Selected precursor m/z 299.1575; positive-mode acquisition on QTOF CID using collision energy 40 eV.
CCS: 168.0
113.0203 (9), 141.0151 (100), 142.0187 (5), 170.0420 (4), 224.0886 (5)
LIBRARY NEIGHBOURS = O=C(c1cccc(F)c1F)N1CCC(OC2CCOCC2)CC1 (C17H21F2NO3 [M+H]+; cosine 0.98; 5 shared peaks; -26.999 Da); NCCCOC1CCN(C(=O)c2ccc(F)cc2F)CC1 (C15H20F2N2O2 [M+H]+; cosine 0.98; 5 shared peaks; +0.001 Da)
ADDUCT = [M+H]+
NEUTRAL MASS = 298.1493
FORMULA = C15H20F2N2O2
SMILES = NCCCOC1CCN(C(=O)c2ccc(F)c(F)c2)CC1
NAME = 3-{[1-(3,4-difluorobenzoyl)piperidin-4-yl]oxy}propan-1-amine
